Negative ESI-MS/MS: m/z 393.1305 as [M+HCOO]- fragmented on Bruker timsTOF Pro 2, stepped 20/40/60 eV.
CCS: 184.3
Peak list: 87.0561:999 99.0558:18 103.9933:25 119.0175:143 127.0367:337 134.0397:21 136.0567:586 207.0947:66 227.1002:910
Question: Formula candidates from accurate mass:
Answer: C15H22F2N2O3S (+1.1 ppm), C16H15F3N6 (+3.6 ppm), C12H20F4N2O5 (+4.2 ppm), C15H25ClF4S (+6.1 ppm), C17H29ClOS2 (-7.3 ppm); 85 CHNOPSFCl formulas within 10 ppm
Question: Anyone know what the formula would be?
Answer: C15H22F2N2O3S
Question: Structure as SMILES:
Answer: CCN(C(=O)NCCc1cccc(F)c1F)C(C)CS(C)(=O)=O
